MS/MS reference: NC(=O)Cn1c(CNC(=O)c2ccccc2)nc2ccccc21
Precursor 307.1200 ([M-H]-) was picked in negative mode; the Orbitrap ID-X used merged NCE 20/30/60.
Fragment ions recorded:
Mass      Int.      assignment
-----------------------------
307.119   1.00      C17H15N4O2-
41.998    0.99      CNO-
264.113   0.69      C16H14N3O-
131.061   0.43      C8H7N2-
289.109   0.12      C17H13N4O-
144.056   0.07      C8H6N3-
102.034   0.06      C7H4N-
262.098   0.03      C16H12N3O-
